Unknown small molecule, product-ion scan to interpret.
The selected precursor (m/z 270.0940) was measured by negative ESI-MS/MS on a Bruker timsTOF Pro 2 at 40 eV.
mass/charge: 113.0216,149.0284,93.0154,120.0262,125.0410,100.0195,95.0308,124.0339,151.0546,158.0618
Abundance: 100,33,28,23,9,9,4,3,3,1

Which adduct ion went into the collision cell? [M-H]-. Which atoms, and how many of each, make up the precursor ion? C13H14F2NO3-. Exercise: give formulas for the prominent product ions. 149.0284 C8H4FNO-, 113.0216 C6H3F2-, 95.0308 C6H4F-. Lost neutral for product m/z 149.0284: C5H10FO2. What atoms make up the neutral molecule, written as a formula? C13H15F2NO3. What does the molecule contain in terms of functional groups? carboxylic acid; amide; benzene ring; aryl fluoride. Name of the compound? 3-{N-[(2,3-difluorophenyl)methyl]propanamido}propanoic acid. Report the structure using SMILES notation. CCC(=O)N(CCC(=O)O)Cc1cccc(F)c1F.
